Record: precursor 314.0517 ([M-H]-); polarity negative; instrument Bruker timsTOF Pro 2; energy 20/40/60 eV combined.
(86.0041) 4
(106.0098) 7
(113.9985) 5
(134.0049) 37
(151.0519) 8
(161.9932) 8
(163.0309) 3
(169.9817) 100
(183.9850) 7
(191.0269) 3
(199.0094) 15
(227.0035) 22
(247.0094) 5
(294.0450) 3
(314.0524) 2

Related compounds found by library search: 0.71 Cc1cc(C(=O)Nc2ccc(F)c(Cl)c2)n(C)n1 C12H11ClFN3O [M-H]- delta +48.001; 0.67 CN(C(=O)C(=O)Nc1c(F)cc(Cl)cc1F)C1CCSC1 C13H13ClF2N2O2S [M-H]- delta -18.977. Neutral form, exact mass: 315.0586. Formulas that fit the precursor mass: C8H9F4N5O4 (-0.3 ppm), C13H12ClF2N3O2 (+1.2 ppm), C10H13ClF3N3O3 (-2.5 ppm), C16H11ClFN3O (+4.8 ppm), C9H16F2N3O3PS (-9.0 ppm); 59 CHNOPSFCl formulas within 10 ppm. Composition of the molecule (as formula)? C13H12ClF2N3O2. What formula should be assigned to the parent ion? C13H11ClF2N3O2-. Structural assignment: CC(CC#N)N(C)C(=O)C(=O)Nc1c(F)cc(Cl)cc1F.
